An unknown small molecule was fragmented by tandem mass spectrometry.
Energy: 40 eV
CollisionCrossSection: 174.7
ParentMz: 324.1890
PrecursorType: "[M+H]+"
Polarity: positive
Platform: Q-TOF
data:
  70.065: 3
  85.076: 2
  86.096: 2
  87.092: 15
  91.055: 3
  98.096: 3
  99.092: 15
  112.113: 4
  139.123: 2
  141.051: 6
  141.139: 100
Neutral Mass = 323.1809
Formula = C17H23F2N3O
Groups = tertiary amine; urea; benzene ring; piperazine
Smiles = N1(C(=O)NC(c2ccccc2)C(F)F)CCN(C2CCC2)CC1
